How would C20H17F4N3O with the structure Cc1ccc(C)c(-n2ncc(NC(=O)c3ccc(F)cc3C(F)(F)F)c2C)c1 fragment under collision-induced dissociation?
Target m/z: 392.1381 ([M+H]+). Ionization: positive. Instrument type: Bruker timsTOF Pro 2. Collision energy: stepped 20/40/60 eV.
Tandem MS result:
Large, over 30%: [191.0124 [C8H3F4O+], 392.1388 [C20H18F4N3O+], 163.0172]
Medium, 5 to 30%: [158.0971, 146.0967]
Small, up to 5%: [105.0704 [C8H9+], 201.1269, 185.1081, 186.1013 [C11H12N3+]]
Collision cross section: 189.6
